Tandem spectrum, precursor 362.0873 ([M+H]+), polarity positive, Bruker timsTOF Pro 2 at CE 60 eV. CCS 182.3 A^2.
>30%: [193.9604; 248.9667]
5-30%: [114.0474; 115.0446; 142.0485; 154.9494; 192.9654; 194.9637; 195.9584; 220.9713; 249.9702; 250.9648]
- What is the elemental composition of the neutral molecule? C17H20BrN3O
- SMILES: CN(C(=O)c1cc(-c2ccc(Br)cc2)[nH]n1)C1CCCCC1
- What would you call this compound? 5-(4-bromophenyl)-N-cyclohexyl-N-methyl-1H-pyrazole-3-carboxamide
